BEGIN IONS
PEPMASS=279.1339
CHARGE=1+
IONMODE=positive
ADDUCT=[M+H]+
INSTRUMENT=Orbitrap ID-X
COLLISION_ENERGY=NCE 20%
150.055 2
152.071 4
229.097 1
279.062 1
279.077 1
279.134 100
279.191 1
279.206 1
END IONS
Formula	C14H18N2O4
Precursor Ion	C14H19N2O4+
Fragments	152.071 C8H10NO2+
Smiles	COCc1cncc(C(=O)N2CCCC(C(=O)O)C2)c1
